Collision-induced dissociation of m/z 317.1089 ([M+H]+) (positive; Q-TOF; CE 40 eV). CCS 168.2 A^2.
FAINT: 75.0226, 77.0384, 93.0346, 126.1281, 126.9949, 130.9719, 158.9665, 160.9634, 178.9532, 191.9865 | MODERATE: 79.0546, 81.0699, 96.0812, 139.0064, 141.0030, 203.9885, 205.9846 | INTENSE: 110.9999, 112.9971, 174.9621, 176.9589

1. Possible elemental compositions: C14H21ClN2O2S (+1.3 ppm), C17H14F2N2O2 (-2.2 ppm), C10H14F2N8S (-4.4 ppm), C12H12N8O3 (-5.1 ppm); 61 CHNOPSFCl formulas within 10 ppm
2. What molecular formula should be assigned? C14H21ClN2O2S
3. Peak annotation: 203.9885 C7H7ClNO2S+, 174.9621 C6H4ClO2S+, 110.9999 C6H4Cl+, 96.0812 C6H10N+, 81.0699 C6H9+, 79.0546 C6H7+, 77.0384 C6H5+, 75.0226 C6H3+
4. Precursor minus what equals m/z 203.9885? C7H15N
5. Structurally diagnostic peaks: 77.0384 = phenyl
6. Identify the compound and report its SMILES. CN(C)C1(CNS(=O)(=O)c2ccccc2Cl)CCCC1
